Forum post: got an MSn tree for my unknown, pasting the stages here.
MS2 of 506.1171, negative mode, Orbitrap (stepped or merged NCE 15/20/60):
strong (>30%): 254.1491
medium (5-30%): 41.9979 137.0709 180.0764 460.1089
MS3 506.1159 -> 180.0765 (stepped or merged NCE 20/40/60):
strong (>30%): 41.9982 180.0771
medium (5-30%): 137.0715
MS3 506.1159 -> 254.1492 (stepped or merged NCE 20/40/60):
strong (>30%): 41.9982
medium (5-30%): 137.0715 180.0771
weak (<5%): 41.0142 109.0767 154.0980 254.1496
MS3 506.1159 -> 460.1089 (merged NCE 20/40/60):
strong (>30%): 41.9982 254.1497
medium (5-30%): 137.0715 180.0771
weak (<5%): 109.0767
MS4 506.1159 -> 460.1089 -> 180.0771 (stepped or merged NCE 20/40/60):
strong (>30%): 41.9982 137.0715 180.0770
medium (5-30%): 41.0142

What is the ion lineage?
C20H26ClFN3O7S- -(C12H16ClFO5S)-> C8H10N3O2-
C20H26ClFN3O7S- -(C8H6ClFO4S)-> C12H20N3O3-
C20H26ClFN3O7S- -(CH2O2)-> C19H24ClFN3O5S- -(C11H14ClFO3S)-> C8H10N3O2-
- Give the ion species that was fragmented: [M+HCOO]-
- Give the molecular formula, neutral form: C19H25ClFN3O5S
- Class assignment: Halobenzenes
- Tentative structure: CCC(C)C(NC(=O)OC(C)(C)C)c1nnc(S(=O)(=O)Cc2c(F)cccc2Cl)o1
